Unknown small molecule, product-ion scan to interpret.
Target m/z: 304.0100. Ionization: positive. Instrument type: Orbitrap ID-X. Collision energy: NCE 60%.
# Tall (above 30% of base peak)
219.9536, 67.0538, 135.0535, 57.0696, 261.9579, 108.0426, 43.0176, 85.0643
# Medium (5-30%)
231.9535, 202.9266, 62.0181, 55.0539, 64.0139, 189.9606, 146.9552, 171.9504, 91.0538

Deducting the [M+H]+ adduct from the precursor gives 304.0100 - 1.0073 = 303.0027 Da.
The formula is C10H14BrN3OS (-4.5 ppm, RDBE 5).
How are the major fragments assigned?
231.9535 C6H7BrN3S+, loss of C4H8O
219.9536 C5H7BrN3S+, loss of C5H8O
202.9266 C5H4BrN2S+, loss of C5H11NO
85.0643 C5H9O+, loss of C5H6BrN3S
67.0538 C5H7+, loss of C5H8BrN3OS
57.0696 C4H9+, loss of C6H6BrN3OS; butyl cation
43.0176 C2H3O+, loss of C8H12BrN3S
Annotated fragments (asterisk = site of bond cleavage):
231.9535 *CNc1nc(SC)ncc1Br
219.9536 *Nc1nc(SC)ncc1Br
202.9266 *c1nc(SC)ncc1Br
85.0643 *CC1CCCO1
Note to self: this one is CSc1ncc(Br)c(NCC2CCCO2)n1, C10H14BrN3OS.
